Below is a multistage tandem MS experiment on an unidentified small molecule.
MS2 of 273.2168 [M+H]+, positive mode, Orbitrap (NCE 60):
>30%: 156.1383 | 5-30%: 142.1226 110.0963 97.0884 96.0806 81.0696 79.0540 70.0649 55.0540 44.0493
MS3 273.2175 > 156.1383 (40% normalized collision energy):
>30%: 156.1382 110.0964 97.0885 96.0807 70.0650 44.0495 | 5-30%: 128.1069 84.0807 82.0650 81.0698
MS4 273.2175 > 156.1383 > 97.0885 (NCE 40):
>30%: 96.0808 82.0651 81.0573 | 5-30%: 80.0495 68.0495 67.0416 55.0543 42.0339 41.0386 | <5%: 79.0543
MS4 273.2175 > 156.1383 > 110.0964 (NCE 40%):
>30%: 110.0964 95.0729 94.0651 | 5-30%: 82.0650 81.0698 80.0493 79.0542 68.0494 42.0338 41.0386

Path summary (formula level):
C14H29N2O3+ -(C5H11NO2)-> C9H18NO+ -(C3H7O)-> C6H11N+
C14H29N2O3+ -(C5H11NO2)-> C9H18NO+ -(C2H6O)-> C7H12N+
Suggest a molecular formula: C14H28N2O3. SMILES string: CN(C(=O)OC(C)(C)C)C(CN)CC1CCCOC1.
